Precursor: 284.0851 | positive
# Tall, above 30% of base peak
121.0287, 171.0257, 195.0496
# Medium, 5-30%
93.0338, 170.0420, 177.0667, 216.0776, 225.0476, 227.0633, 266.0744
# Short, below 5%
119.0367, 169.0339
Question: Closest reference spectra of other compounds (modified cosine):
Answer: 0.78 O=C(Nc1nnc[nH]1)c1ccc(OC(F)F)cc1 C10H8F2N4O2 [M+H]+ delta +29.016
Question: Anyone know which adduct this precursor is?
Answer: [M+H]+
Question: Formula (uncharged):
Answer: C12H11F2N3O3
Question: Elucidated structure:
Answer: c1(OC(F)F)ccc(-c2nc(CC(=O)NC)no2)cc1
Question: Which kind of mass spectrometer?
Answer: Bruker timsTOF Pro 2
Question: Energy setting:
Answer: 40 eV
Question: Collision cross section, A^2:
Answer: 160.6
